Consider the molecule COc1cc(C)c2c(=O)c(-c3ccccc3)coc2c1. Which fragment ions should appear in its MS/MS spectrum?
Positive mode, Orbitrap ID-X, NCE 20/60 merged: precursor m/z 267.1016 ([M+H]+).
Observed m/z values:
m/z       intensity
===================
91.0541   14
95.0490   3
103.0541  7
165.0547  7
165.0702  4
167.0857  3
178.0780  6
179.0858  7
181.0650  7
196.0885  10
211.1122  5
223.0759  34
224.0838  16
267.1020  100
